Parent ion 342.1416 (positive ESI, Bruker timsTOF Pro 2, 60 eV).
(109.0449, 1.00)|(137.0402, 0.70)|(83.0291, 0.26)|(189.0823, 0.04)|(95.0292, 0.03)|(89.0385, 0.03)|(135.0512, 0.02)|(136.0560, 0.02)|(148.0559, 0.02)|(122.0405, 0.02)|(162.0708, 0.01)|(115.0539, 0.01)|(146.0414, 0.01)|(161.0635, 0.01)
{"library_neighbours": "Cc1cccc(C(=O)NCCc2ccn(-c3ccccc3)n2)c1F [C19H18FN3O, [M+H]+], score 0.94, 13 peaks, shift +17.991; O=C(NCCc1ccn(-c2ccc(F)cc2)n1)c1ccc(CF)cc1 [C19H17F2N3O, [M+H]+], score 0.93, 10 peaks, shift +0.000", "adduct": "[M+H]+", "formula": "C19H17F2N3O", "fragments": "189.0823 C11H10FN2+; 137.0402 C8H6FO+; 109.0449 C7H6F+", "smiles": "c1(C)cccc(C(=O)NCCc2ccn(-c3ccc(F)cc3)n2)c1F", "name": "2-fluoro-N-{2-[1-(4-fluorophenyl)-1H-pyrazol-3-yl]ethyl}-3-methylbenzamide"}
